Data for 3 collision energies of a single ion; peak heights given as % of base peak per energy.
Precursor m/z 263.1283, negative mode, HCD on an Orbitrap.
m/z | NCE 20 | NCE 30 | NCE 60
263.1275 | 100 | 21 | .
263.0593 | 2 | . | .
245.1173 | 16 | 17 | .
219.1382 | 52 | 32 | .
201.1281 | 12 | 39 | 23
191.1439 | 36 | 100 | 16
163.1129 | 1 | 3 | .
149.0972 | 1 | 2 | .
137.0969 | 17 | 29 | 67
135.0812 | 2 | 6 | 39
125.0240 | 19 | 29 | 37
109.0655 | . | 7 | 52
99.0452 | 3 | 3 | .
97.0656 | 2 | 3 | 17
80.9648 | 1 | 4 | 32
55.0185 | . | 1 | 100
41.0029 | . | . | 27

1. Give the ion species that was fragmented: [M-H]-
2. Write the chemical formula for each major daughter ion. 245.1173 C15H17O3-, 219.1382 C14H19O2-, 201.1281 C14H17O-, 191.1439 C13H19O-
3. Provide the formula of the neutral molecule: C15H20O4
4. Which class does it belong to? Prenol lipids / Terpene lactones
5. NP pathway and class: Terpenoids / Sesquiterpenoids
6. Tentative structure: CC1=CCCC(C)C(=O)CC2=C(C)C(=O)OC2(O)C1
7. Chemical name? (9E)-11a-hydroxy-3,6,10-trimethyl-6,7,8,11-tetrahydro-4H-cyclodeca[b]furan-2,5-dione
